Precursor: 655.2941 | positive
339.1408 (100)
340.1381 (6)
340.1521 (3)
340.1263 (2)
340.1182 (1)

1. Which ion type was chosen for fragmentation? [2M+Na]+
2. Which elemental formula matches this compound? C14H19F3N4O
3. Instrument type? Bruker timsTOF Pro 2
4. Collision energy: stepped 20/40/60 eV
5. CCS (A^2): 232.9
